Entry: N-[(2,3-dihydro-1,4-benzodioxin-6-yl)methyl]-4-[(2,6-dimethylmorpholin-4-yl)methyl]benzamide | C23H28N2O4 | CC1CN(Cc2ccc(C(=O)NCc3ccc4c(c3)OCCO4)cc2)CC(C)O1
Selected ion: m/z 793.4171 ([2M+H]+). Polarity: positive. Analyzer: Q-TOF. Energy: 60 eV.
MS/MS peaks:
big peaks | 282.1116 [C17H16NO3+] / 397.2136 [C23H29N2O4+]
mid-size peaks | 114.0897 [C6H12NO+] / 119.0489 [C8H7O+] / 149.0604 [C9H9O2+] / 164.0703 [C9H10NO2+] / 239.1092
Ion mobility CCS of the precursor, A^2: 280.2
